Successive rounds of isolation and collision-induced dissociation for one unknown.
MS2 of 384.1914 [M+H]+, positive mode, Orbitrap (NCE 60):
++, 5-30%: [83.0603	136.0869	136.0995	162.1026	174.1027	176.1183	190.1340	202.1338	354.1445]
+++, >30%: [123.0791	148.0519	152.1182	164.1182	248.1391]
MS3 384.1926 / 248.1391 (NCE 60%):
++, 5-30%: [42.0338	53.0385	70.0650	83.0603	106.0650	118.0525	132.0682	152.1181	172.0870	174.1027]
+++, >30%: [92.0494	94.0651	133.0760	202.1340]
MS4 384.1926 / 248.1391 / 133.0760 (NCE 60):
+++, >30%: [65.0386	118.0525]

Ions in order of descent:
C21H26N3O4+, minus C8H8O2 gives C13H18N3O2+, minus C5H9NO2 gives C8H9N2+
{"formula": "C21H25N3O4", "smiles": "CCCc1nc(C)cc(N2CC3c4cccc(OC)c4OCC3(C(=O)O)C2)n1"}
